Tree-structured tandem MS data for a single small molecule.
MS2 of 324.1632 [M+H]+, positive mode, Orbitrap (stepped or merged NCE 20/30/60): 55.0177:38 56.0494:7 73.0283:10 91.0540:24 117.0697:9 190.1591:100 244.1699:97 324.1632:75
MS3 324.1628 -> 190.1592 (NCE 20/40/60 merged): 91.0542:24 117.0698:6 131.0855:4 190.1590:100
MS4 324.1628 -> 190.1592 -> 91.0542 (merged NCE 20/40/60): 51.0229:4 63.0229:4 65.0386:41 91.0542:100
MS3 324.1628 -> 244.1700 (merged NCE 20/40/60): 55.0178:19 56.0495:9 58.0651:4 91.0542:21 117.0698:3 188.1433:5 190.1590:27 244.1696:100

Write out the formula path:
C17H26NO3S+ -(C4H6O3S)-> C13H20N+ -(C6H13N)-> C7H7+
C17H26NO3S+ -(CH4O2S)-> C16H22NO+
What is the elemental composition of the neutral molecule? C17H25NO3S
SMILES: CS(=O)(=O)CCC(=O)N1CCC(CCc2ccccc2)CC1
